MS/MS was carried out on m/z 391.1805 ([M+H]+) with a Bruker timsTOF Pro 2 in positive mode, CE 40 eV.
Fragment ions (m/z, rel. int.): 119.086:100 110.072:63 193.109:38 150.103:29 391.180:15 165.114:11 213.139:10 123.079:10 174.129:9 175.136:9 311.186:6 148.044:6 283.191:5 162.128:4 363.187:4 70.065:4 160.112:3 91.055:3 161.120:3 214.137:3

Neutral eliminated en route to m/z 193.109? C10H14O2S
Assigned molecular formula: C19H26N4O3S
Detected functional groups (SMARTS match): lactam; sulfonamide; benzene ring; pyrazole
Best-matching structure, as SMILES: Cc1cc(C)cc(CN(C2CCCN(c3ccnn3C)C2=O)S(C)(=O)=O)c1
